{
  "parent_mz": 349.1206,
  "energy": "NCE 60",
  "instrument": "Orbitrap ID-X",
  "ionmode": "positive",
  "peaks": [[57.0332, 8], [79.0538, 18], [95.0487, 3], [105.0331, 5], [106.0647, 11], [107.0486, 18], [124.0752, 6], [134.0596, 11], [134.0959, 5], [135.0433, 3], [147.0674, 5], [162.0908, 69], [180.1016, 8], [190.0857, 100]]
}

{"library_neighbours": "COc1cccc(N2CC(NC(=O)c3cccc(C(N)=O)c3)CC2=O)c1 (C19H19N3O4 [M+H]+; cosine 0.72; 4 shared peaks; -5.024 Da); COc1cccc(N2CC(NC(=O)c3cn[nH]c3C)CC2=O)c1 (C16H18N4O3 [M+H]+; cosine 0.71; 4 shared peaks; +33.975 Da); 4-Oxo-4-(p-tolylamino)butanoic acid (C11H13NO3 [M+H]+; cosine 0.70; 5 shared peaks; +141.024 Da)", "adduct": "[M+NH4]+", "candidate_formulas": "C14H15F2NO6 (+0.1 ppm), C7H19Cl2N9S (+2.0 ppm), C17H17NO4S (-3.2 ppm), C17H14FNO5 (+3.5 ppm), C10H22NO7PS (+4.0 ppm); 36 CHNOPSFCl formulas within 5 ppm", "formula": "C17H17NO4S", "precursor_ion": "C17H21N2O4S+", "fragments": "190.0857 C11H12NO2+, 162.0908 C10H12NO+, 107.0486 C7H7O+", "smiles": "CCC(=O)Nc1cc(C(=O)OCC(=O)c2cccs2)ccc1C"}
